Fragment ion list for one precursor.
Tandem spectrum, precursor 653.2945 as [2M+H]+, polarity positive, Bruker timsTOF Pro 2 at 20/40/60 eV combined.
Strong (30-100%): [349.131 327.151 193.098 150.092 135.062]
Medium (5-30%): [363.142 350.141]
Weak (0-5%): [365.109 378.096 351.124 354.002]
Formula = C19H19FN2O2
Smiles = CN1CCOc2ccc(C(=O)NC3CCc4cc(F)ccc43)cc21
Name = N-(5-fluoro-2,3-dihydro-1H-inden-1-yl)-4-methyl-3,4-dihydro-2H-1,4-benzoxazine-6-carboxamide
